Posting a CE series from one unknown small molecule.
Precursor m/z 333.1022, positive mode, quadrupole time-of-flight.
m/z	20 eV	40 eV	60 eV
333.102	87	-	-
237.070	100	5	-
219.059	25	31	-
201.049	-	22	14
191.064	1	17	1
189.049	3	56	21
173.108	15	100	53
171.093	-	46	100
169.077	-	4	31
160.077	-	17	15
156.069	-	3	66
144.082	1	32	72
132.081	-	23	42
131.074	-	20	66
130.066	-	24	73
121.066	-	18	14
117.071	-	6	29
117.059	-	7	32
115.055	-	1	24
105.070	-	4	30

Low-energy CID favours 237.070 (C11H13N2O2S+), whereas high-energy CID favours 171.093 (C11H11N2+).
Precursor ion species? [M+H]+. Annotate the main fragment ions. 237.070 C11H13N2O2S+; 219.059 C11H11N2OS+; 201.049 C11H9N2S+; 191.064 C10H11N2S+; 189.049 C10H9N2S+; 173.108 C11H13N2+; 171.093 C11H11N2+; 169.077 C11H9N2+. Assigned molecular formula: C15H16N4O3S. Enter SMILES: Cc1nc(CS(=O)(=O)c2nccn2-c2cccc(C)c2C)no1. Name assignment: 3-({[1-(2,3-dimethylphenyl)-1H-imidazol-2-yl]sulfonyl}methyl)-5-methyl-1,2,4-oxadiazole.
